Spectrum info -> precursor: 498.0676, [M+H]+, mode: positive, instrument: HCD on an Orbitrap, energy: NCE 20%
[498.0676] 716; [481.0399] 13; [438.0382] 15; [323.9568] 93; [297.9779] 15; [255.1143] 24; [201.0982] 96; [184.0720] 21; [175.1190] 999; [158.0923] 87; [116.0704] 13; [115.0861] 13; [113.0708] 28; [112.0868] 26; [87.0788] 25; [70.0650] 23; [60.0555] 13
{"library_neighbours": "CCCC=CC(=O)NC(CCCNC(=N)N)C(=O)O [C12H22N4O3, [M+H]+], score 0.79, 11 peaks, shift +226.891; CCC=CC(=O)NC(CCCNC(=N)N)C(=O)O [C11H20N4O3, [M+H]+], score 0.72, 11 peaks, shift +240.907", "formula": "C17H19N7O5S3", "class": "Amino acids, peptides, and analogues", "groups": "carboxylic acid; amide; sulfonamide; guanidine; benzene ring; thiophene", "smiles": "OC(=O)C(CCCN=C(N)N)NC(=O)c1sccc1NS(=O)(=O)c1cccc2nsnc12"}
